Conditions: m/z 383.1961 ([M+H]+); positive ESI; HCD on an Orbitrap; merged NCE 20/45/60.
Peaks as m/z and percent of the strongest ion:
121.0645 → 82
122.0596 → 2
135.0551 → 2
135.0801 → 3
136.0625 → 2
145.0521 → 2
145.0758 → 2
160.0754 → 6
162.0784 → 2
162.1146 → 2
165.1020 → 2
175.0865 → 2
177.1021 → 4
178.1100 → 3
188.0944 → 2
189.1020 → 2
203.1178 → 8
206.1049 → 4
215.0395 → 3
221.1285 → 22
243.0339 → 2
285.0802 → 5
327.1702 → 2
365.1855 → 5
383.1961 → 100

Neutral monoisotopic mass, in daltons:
382.1893
Which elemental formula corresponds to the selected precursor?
C22H27N2O4+
Peak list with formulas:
221.1285 C12H17N2O2+, 203.1178 C12H15N2O+, 121.0645 C8H9O+
Annotation, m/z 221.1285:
C12H17N2O2+
Assign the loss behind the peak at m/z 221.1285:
C10H10O2
Signature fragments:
121.0645 = methoxybenzyl
Provide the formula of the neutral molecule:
C22H26N2O4
RDBE:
11
Identify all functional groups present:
amide, lactam, methoxy, benzene ring
Structure, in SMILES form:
COc1ccc(CCC(=O)Nc2ccc(OC)c(N3CCCCC3=O)c2)cc1
